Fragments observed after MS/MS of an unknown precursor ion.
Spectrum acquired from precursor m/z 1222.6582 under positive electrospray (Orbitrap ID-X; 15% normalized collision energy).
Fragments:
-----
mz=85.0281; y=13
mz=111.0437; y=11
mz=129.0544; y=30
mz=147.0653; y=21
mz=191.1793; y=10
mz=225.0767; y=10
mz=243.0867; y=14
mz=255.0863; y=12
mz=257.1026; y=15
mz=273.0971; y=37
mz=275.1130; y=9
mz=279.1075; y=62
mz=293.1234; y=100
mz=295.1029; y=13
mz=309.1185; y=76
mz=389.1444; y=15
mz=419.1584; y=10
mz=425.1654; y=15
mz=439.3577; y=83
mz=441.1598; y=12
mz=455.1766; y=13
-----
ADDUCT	[M+NH4]+
FORMULA	C59H96O25
SMILES	CC1OC(OC2C(CO)OC(OC(=O)C34CCC(C)(C)CC3C3=CCC5C6(C)CCC(OC7OCC(O)C(O)C7OC7OC(CO)C(O)C(O)C7OC7OC(C)C(O)C(O)C7O)C(C)(C)C6CCC5(C)C3(C)CC4)C(O)C2O)C(O)C(O)C1O
